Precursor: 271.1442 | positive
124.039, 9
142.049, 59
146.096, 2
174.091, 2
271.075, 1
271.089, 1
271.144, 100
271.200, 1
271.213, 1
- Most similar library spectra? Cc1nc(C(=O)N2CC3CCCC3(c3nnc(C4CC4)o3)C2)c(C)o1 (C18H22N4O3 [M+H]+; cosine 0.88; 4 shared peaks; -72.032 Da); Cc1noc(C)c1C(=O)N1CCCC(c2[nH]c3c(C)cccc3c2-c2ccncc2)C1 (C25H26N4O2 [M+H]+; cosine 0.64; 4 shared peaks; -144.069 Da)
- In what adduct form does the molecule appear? [M+H]+
- Predicted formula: C16H18N2O2
- Instrument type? Orbitrap ID-X
- Which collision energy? NCE 15%
